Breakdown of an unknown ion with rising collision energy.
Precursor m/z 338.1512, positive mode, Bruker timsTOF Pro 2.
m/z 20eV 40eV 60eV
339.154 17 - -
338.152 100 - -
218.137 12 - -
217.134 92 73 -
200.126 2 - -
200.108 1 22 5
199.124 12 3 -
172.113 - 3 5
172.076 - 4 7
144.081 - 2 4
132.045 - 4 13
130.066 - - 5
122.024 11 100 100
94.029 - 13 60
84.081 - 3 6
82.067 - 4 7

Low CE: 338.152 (C19H20N3O3+) most intense. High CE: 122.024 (C6H4NO2+) most intense.
adduct: [M+H]+
fragments: 217.134 C13H17N2O+; 200.108 C13H14NO+; 199.124 C13H15N2+; 132.045 C8H6NO+; 122.024 C6H4NO2+; 94.029 C5H4NO+
formula: C19H19N3O3
smiles: O=C1Nc2ccccc2C1C1CCN(C(=O)c2cccnc2O)CC1
